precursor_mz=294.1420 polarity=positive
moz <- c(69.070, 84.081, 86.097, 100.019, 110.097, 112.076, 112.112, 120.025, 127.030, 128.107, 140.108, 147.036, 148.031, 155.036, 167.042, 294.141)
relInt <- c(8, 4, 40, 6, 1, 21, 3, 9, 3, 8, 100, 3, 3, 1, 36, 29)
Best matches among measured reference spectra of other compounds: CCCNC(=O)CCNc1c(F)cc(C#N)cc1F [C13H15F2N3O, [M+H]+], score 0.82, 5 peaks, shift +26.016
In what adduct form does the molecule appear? [M+H]+
Composition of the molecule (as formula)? C15H17F2N3O
Molecular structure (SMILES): N#Cc1cc(F)c(NCCC(=O)N2CCCCC2)c(F)c1
Instrument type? Bruker timsTOF Pro 2
Which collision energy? 20/40/60 eV combined
Collision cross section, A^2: 169.6
